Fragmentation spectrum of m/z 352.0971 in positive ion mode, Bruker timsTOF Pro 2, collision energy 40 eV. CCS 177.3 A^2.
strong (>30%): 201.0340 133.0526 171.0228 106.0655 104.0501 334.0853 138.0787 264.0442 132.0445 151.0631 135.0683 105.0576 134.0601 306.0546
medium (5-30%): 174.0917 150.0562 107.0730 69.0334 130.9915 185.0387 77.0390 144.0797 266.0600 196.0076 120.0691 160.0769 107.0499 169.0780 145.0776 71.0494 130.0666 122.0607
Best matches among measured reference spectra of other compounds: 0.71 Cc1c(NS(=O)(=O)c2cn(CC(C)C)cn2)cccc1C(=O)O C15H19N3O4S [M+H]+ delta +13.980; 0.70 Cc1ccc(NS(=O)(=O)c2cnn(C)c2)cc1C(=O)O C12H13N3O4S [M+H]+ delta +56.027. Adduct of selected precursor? [M+H]+. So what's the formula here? C15H17N3O5S. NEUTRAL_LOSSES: H2O (water) to 334.0853. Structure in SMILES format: Cc1ccc(NS(=O)(=O)c2cnn(C3CCOC3)c2)cc1C(=O)O.
